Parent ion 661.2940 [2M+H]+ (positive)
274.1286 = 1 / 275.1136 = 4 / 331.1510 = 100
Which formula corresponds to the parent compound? C15H18N6O3
Assign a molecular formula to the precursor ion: C30H37N12O6+
Which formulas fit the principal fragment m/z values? 331.1510 C15H19N6O3+, 275.1136 C13H15N4O3+
Tentative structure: C(#N)c1c(N2CCCC(c3nc(C)no3)C2)n(C)c(=O)n(C)c1=O
MS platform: Bruker timsTOF Pro 2
Collision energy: 40 eV
CCS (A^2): 236.4
